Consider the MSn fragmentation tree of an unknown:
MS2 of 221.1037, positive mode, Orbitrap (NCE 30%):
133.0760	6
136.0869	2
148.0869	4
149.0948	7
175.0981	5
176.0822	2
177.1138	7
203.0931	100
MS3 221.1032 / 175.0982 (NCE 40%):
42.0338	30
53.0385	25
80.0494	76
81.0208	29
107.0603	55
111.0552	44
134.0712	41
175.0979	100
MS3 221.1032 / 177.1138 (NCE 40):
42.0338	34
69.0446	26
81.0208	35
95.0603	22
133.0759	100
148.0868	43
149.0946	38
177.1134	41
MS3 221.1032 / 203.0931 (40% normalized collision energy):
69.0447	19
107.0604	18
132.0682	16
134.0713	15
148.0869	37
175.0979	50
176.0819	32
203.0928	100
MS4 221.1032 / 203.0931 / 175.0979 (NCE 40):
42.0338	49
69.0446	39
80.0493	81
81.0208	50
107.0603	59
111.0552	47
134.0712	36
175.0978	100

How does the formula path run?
C10H13N4O2+, minus CH2O2 gives C9H11N4+
C10H13N4O2+, minus CO2 gives C9H13N4+
C10H13N4O2+, minus H2O gives C10H11N4O+, minus CO gives C9H11N4+
- Anyone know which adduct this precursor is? [M+H]+
- Based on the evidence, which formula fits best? C10H12N4O2
- Which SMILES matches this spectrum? Cc1cnn(-c2c(C(=O)O)c(C)nn2C)c1
